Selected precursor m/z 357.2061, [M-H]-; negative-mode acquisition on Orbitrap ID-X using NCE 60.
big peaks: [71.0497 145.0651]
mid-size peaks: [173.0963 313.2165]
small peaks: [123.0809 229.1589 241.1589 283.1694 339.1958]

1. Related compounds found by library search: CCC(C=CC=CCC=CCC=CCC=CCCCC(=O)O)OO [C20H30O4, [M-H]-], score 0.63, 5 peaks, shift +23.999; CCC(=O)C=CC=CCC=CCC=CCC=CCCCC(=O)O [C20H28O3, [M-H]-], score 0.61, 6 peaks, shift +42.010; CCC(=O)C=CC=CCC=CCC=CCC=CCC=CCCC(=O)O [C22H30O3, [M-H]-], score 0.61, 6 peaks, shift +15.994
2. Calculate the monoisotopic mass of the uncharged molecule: 358.2144
3. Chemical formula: C22H30O4
4. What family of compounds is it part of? Lipids and lipid-like molecules > Steroids and steroid derivatives > Androstane steroids
5. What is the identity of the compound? Canrenoic acid
6. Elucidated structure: CC12CCC(=O)C=C1C=CC1C2CCC2(C)C1CCC2(O)CCC(=O)O
